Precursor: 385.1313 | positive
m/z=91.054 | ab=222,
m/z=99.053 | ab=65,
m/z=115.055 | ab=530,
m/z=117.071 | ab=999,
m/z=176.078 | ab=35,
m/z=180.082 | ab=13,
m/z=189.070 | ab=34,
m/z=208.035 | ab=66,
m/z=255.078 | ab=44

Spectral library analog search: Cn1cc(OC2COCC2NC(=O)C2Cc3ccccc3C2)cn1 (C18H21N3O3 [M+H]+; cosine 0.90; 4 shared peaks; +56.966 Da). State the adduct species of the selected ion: [M+Na]+. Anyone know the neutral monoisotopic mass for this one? 362.1413. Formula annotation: C17H22N4O3S. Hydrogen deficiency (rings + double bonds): 9. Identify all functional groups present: methoxy; sulfonamide; benzene ring. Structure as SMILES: COCc1nc2n(n1)CCCC2NS(=O)(=O)C1Cc2ccccc2C1. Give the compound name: N-[2-(methoxymethyl)-5H,6H,7H,8H-[1,2,4]triazolo[1,5-a]pyridin-8-yl]-2,3-dihydro-1H-indene-2-sulfonamide. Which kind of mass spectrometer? Bruker timsTOF Pro 2. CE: 60 eV. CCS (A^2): 186.3.
